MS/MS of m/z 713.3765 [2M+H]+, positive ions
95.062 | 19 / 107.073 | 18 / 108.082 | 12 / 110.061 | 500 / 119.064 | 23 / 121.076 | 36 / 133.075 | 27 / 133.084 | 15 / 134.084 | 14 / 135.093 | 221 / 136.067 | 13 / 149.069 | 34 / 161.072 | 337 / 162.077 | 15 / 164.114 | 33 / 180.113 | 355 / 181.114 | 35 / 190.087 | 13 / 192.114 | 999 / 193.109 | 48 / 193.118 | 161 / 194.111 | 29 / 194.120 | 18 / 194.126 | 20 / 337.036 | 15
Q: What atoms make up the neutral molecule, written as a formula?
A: C19H24N4O3
Q: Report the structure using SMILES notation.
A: c1(OCC(=O)NCC2CC(=O)N(C)C2c2cnn(C)c2)ccc(C)cc1
Q: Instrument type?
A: Bruker timsTOF Pro 2
Q: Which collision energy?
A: 60 eV
Q: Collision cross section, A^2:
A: 277.1
